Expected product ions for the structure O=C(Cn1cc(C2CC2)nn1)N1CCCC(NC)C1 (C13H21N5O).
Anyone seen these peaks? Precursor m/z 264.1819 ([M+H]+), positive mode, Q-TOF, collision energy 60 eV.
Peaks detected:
m/z 82.066[36],84.082[100],97.078[38],224.070[2]
